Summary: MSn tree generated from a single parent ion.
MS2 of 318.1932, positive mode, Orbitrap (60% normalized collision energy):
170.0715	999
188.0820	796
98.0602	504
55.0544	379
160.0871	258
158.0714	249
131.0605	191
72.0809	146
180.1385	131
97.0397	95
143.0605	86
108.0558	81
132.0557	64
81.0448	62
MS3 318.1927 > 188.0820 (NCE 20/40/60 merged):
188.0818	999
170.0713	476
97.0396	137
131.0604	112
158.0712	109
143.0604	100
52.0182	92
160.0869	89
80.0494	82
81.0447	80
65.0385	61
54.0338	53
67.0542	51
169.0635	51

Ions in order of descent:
C16H24N5O2+ -(C6H14N2O)-> C10H10N3O+
Question: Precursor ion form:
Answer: [M+H]+
Question: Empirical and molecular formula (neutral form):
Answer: C16H23N5O2
Question: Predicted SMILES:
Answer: NC(=O)c1nccnc1N1CCC(CC(=O)N2CCCC2)CC1
